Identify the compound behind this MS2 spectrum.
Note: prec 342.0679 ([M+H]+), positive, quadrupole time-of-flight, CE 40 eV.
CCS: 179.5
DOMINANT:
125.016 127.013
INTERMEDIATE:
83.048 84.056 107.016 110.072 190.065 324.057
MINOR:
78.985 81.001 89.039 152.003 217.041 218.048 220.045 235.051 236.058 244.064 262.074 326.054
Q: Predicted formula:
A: C14H16ClN3O3S
Q: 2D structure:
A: CS(=O)(=O)CCn1ccc(NC(=O)Cc2cccc(Cl)c2)n1
